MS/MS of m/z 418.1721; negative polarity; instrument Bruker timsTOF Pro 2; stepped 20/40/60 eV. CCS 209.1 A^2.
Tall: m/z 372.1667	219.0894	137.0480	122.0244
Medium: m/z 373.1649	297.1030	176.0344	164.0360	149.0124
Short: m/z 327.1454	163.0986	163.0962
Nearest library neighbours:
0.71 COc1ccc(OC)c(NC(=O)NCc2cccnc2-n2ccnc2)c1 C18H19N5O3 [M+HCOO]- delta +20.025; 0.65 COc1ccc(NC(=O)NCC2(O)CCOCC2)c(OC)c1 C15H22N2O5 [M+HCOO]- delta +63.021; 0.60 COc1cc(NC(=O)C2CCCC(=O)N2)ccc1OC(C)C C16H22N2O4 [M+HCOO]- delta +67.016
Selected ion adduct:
[M+HCOO]-
Based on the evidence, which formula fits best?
C18H23N5O4
Resolved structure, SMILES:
COc1ccc(NC(=O)NC2CCN(c3cc(C)nn3C)C2=O)cc1OC
